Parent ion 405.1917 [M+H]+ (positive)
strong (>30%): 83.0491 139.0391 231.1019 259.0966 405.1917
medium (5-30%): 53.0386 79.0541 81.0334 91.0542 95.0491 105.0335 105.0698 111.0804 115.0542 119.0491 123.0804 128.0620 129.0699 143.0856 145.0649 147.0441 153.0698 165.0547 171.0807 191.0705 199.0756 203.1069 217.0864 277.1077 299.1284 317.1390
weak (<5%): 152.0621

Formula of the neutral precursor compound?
C22H28O7
Product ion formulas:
259.0966 C15H15O4+; 231.1019 C14H15O3+; 83.0491 C5H7O+
Class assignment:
Organoheterocyclic compounds / Furofurans
Biosynthetic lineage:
Polyketides; Linear polyketides; Linear polyenes
Structural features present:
alcohol, methoxy
Structure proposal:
COc1cc(=O)oc(C=CC=CC=CC2OC3OC(C)C(C)(O)C3(C)C2O)c1C
Which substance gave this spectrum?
Asteltoxin C
Detected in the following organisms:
Pochonia bulbillosa
Instrument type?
Orbitrap ID-X, MSn scans merged into one pseudo-MS2
Collision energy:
stepped or merged NCE 20/30/40/60
